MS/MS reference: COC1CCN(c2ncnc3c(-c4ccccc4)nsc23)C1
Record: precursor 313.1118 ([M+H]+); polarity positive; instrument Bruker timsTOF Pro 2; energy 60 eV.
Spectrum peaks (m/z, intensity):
138.0122 100
253.0545 47
241.0545 41
212.0282 37
214.0435 31
269.0494 28
104.0498 23
111.0014 21
254.0500 21
83.9907 15
225.0359 14
112.9934 14
